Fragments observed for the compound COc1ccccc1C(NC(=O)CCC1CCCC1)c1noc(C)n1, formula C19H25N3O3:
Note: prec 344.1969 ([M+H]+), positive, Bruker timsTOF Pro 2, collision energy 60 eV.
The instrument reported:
{"peakList": [[107.050,100],[77.038,36],[79.054,28],[104.050,14],[131.050,10],[131.061,9],[121.053,9],[136.076,6],[91.054,5],[132.044,3],[78.034,3]]}
CCS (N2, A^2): 185.3
